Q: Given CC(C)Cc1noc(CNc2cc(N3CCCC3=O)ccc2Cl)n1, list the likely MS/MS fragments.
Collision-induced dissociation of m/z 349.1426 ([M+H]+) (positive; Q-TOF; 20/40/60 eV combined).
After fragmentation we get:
> 30 %	223.0639 [C11H12ClN2O+]
5–30 %	140.0267 [C7H7ClN+] 349.1434 [C17H22ClN4O2+]
≤ 5 %	133.0770 159.0925 [C10H11N2+] 187.0871 [C11H11N2O+] 195.0450
